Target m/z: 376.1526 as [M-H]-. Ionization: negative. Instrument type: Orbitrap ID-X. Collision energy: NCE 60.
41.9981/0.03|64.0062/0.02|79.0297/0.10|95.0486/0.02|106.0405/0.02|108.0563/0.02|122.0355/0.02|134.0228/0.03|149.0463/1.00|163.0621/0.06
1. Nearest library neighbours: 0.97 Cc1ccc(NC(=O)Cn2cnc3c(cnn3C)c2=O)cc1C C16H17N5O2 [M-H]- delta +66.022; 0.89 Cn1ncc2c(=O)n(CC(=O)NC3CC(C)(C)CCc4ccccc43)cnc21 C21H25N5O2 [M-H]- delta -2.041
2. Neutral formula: C19H19N7O2
3. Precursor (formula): C19H18N7O2-
4. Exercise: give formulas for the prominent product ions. 163.0621 C7H7N4O-; 149.0463 C6H5N4O-; 79.0297 C4H3N2-; 41.9981 CNO-
5. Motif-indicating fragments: 41.9981 = cyanate
6. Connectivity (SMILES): Cc1cc(NC(=O)Cn2cnc3c(cnn3C)c2=O)n(Cc2ccccc2)n1
